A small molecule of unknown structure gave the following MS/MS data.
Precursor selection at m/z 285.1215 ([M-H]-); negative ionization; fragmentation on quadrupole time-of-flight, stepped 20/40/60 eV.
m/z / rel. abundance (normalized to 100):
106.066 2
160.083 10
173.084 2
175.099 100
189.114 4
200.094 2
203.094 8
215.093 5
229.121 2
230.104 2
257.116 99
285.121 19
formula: C12H14N8O
smiles: CC(C)c1nnc2ccc(NC(=O)Cn3cnnn3)cn12
